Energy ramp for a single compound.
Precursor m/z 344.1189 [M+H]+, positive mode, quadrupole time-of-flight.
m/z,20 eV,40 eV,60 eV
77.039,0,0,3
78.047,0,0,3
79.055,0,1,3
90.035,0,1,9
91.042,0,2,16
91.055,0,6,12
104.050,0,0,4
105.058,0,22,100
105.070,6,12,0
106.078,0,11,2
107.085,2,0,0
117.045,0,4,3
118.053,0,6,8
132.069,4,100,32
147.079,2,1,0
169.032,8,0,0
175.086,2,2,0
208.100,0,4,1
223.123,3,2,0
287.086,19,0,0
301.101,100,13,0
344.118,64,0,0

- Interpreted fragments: 106.078 C8H10+; 105.070 C8H9+; 91.055 C7H7+; 91.042 C6H5N+
- Proposed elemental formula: C16H17N5O2S
- Structure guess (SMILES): O=S(=O)(Nc1cccc(-c2nnnn2C)c1)c1cc(C)ccc1C
- Name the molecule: 2,5-dimethyl-N-[3-(1-methyl-1H-1,2,3,4-tetrazol-5-yl)phenyl]benzene-1-sulfonamide
